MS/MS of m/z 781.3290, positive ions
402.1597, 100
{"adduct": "[2M+Na]+", "neutral_mass": "379.1696", "formula": "C22H22FN3O2", "precursor_ion": "C44H44F2N6NaO4+", "instrument": "Bruker timsTOF Pro 2", "collision_energy": "40 eV", "ccs": "286.7"}
